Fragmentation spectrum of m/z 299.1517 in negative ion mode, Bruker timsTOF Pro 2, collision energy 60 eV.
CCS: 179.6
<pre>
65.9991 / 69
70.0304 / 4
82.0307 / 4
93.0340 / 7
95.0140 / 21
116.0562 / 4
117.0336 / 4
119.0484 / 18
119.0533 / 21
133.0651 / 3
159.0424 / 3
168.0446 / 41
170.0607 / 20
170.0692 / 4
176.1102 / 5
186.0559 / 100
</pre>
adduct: [M-H]-
neutral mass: 300.1586
candidate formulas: C9H20N10S (-1.1 ppm), C16H20N4O2 (+1.2 ppm), C15H25ClN2O2 (-4.9 ppm), C9H17FN10O (+6.3 ppm), C10H25ClN4O4 (+8.5 ppm); 25 CHNOPSFCl formulas within 10 ppm
formula: C16H20N4O2
rdbe: 9
groups: amide, benzene ring, piperidine
smiles: O=C(c1c[nH]nn1)N1CCC(c2ccccc2OCC)CC1
